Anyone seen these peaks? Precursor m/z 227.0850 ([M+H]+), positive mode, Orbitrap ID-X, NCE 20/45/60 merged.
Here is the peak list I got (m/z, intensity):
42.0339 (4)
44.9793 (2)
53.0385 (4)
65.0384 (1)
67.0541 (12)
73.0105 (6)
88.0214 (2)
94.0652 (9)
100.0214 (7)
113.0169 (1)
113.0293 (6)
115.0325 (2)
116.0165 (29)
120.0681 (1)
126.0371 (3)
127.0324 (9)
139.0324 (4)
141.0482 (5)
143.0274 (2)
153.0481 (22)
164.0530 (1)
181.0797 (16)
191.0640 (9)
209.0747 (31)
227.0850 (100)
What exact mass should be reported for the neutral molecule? 226.0776
Which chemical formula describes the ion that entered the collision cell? C10H15N2O2S+
Assign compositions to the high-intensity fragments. 209.0747 C10H13N2OS+; 191.0640 C10H11N2S+; 181.0797 C9H13N2S+; 153.0481 C7H9N2S+; 67.0541 C5H7+
Calculated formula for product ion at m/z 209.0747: C10H13N2OS+
Neutral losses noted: H2O (water) to 209.0747; H4O2 (two waters) to 191.0640; CH2O2 (formic acid (or H2O + CO)) to 181.0797; C3H6O2 (C3H6O2 (methyl acetate or propionic acid)) to 153.0481
Which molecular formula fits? C10H14N2O2S
Calc. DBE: 5
Functional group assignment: carboxylic acid, aniline nitrogen, piperidine, thiazole
Inferred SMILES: Cc1csc(N2CCCC(C(=O)O)C2)n1
